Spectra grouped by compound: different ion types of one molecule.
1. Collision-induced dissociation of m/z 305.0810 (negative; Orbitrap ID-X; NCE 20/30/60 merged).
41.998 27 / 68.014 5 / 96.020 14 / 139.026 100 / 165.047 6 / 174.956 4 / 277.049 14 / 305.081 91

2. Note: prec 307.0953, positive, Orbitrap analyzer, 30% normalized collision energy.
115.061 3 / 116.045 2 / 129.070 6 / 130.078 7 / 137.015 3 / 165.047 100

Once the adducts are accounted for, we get 306.0883 from 305.0810 as [M-H]-, 306.0880 from 307.0953 as [M+H]+.
Based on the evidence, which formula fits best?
C14H15ClN4O2
Major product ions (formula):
from the [M-H]- precursor, 277.049 C12H10ClN4O2-; 165.047 C10H10Cl-; 139.026 C4H3N4O2-; 96.020 C3H2N3O-; 41.998 CNO-
Suggested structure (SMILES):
O=C(NCc1n[nH]c(=O)[nH]1)C1(c2cccc(Cl)c2)CCC1
